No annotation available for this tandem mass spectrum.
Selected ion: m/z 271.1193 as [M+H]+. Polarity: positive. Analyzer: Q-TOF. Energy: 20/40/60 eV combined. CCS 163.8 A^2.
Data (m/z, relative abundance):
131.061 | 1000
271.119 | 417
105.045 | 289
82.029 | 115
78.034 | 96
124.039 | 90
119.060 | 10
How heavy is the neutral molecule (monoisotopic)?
270.1117
Formula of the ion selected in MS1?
C14H15N4O2+
Top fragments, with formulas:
131.061 C8H7N2+; 124.039 C6H6NO2+; 105.045 C6H5N2+; 82.029 C4H4NO+; 78.034 C5H4N+
m/z 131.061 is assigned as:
C8H7N2+
From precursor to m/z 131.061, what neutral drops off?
C6H8N2O2
Which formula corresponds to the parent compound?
C14H14N4O2
Sum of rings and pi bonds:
10
Which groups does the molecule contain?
amide, pyridine, imidazole
Propose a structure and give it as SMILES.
n12ccccc1nc(CNC(=O)c1c(C)noc1C)c2
Common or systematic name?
N-({imidazo[1,2-a]pyridin-2-yl}methyl)-3,5-dimethyl-1,2-oxazole-4-carboxamide
